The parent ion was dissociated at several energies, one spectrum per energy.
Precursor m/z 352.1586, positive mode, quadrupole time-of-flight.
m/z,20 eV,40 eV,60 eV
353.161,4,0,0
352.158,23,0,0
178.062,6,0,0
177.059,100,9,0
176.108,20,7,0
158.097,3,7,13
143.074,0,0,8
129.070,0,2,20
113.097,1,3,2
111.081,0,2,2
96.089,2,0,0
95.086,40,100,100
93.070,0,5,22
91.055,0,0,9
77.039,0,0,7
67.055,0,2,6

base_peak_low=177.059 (C7H13O3S+); base_peak_high=95.086 (C7H11+)
ADDUCT	[M+H]+
FORMULA	C18H25NO4S
NAME	1'-[2-(oxan-2-yl)ethanesulfonyl]-3H-spiro[2-benzofuran-1,3'-pyrrolidine]
SMILES	O=S(=O)(CCC1CCCCO1)N1CCC2(C1)OCc1ccccc12
